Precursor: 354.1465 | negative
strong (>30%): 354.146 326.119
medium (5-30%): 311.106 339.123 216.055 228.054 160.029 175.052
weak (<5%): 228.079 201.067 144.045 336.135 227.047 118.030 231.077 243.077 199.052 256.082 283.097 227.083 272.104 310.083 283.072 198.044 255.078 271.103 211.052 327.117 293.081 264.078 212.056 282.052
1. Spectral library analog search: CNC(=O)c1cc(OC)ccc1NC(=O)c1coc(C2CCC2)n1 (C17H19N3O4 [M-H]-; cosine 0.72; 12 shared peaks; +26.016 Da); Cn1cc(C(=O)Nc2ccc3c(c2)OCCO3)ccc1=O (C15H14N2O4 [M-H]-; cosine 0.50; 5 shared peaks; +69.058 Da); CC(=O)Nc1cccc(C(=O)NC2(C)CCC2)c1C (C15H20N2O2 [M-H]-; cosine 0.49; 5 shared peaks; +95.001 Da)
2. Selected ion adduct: [M-H]-
3. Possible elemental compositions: C19H21N3O4 (+1.6 ppm), C14H27F2N3OS2 (-7.3 ppm), C8H22F4N7O2P (+8.2 ppm); 59 CHNOPSFCl formulas within 10 ppm
4. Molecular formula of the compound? C19H21N3O4
5. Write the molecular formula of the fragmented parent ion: C19H20N3O4-
6. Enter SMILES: COc1ccc(NC(=O)c2coc(C3CCC3)n2)c(C(=O)NC2CC2)c1
7. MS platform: Bruker timsTOF Pro 2
8. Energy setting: stepped 20/40/60 eV
9. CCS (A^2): 190.8
